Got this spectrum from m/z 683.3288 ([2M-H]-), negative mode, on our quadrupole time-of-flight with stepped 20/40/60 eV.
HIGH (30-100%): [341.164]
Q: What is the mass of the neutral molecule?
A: 342.1692
Q: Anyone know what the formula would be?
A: C18H22N4O3
